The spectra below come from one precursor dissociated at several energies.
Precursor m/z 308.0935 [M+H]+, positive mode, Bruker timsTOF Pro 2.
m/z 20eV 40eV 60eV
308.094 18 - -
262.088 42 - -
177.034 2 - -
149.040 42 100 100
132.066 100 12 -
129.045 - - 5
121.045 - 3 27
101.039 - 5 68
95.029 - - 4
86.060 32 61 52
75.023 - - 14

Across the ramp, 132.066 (C5H10NO3+) is the base peak at the low end and 149.040 (C9H6FO+) at the high end.
Question: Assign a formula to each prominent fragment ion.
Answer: 262.088 C14H13FNO3+, 149.040 C9H6FO+, 132.066 C5H10NO3+, 121.045 C8H6F+, 101.039 C8H5+, 86.060 C4H8NO+
Question: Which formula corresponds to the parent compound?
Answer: C15H14FNO5
Question: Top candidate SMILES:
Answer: O=C(O)C1COCCN1C(=O)Cc1coc2cc(F)ccc12
